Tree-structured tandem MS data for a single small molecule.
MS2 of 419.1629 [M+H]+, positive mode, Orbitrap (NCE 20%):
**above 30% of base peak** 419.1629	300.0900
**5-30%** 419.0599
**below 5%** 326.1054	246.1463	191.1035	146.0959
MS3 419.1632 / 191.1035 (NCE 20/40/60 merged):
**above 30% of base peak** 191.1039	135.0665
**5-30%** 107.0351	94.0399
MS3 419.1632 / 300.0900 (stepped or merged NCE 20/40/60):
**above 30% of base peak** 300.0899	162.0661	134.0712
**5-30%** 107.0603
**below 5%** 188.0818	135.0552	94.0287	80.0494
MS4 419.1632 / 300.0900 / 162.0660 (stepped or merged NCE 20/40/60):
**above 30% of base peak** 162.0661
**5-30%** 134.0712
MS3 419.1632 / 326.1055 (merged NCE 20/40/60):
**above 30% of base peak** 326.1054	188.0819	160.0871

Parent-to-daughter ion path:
C24H24ClN4O+, minus C8H9N gives C16H15ClN3O+, minus C8H7Cl gives C8H8N3O+
C24H24ClN4O+, minus C6H7N gives C18H17ClN3O+
1. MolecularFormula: C24H23ClN4O
2. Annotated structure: O=C1CC(c2cccc(Cl)c2)Cc2nc(N3CCN(c4ccccc4)CC3)ncc21
